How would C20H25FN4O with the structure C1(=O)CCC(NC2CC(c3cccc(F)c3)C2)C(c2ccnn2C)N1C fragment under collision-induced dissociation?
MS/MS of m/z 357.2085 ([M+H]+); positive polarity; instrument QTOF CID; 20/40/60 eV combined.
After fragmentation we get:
INTENSE [>30%]	109.0459, 149.0769, 178.0985, 190.0981, 357.2093
MODERATE [5-30%]	95.0613, 128.0626, 129.0704, 133.0453, 134.0534, 147.0616, 150.1033, 209.1404, 272.1570, 284.1565, 326.1671
CCS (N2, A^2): 192.3
